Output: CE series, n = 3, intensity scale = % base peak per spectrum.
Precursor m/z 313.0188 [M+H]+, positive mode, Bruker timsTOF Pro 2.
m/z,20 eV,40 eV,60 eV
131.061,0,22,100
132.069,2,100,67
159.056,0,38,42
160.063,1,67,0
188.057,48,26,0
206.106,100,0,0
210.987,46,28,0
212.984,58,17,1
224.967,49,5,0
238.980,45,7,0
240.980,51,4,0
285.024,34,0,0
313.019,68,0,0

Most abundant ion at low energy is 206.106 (C11H14N2O2+); at high energy it is 131.061 (C8H7N2+).
1. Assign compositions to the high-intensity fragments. 285.024 C11H14BrN2O2+, 238.980 C9H8BrN2O+, 224.967 C8H6BrN2O+, 210.987 C8H8BrN2+, 206.106 C11H14N2O2+, 188.057 C10H8N2O2+, 160.063 C9H8N2O+, 159.056 C9H7N2O+
2. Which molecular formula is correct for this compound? C12H13BrN2O3
3. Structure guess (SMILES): C1C(=O)Nc2cc(Br)ccc2N1C(=O)COCC
